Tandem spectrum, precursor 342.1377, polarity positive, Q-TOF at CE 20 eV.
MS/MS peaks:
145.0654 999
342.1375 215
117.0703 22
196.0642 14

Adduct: [M+H]+
Neutral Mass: 341.1295
Formula: C19H20ClN3O
Fragments: 145.0654 C10H9O+
Name: 1-(3-chloropyridin-2-yl)-4-(2,3-dihydro-1H-indene-4-carbonyl)piperazine
Smiles: C(=O)(c1cccc2c1CCC2)N1CCN(c2ncccc2Cl)CC1
